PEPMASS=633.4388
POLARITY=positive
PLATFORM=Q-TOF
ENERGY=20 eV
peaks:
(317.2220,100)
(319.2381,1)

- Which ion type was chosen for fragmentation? [2M+H]+
- Empirical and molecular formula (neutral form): C19H28N2O2
- Can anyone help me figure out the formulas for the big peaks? 317.2220 C19H29N2O2+
